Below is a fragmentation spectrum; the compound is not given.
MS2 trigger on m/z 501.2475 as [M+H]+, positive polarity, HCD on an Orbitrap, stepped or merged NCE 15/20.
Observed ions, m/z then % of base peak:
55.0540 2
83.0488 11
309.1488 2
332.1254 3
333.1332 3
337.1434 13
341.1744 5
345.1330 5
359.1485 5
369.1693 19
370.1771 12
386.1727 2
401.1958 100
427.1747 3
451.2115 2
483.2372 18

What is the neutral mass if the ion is [M+H]+? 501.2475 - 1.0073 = 500.2402 Da.
115 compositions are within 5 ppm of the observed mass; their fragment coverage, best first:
C22H37FN6O2S2 -0.2 ppm, 100%
C28H36O8 -1.6 ppm, 99%
C20H40N2O10S -0.3 ppm, 93%
C26H38F2O5S -1.2 ppm, 92%
Candidate C28H36O8 preferred (-1.6 ppm, RDBE 11); candidates such as C22H37FN6O2S2 achieve the same coverage only with more heteroatom kinds.
Reading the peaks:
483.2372 C28H35O7+, loss of water (H2O)
401.1958 C23H29O6+, loss of C5H8O2
370.1771 C22H26O5+, loss of C6H11O3
369.1693 C22H25O5+, loss of C6H12O3
337.1434 C21H21O4+, loss of C7H16O4
Rough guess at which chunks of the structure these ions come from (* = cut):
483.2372 *C1(C)Cc2cc(OC)c(OC)c(OC)c2-c2c(cc(OC)c(OC)c2OC(=O)C(C)=CC)CC1C
401.1958 *c1c(OC)c(OC)cc2c1-c1c(cc(OC)c(OC)c1OC)CC(C)(O)C(C)C2
From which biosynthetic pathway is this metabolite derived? Shikimates and Phenylpropanoids > Lignans > Dibenzocyclooctadienes lignans
Note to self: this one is CC=C(C)C(=O)Oc1c(OC)c(OC)cc2c1-c1c(cc(OC)c(OC)c1OC)CC(C)(O)C(C)C2, C28H36O8.
